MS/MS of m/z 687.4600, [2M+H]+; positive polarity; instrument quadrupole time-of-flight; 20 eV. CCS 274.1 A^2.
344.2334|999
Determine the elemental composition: C20H29N3O2.
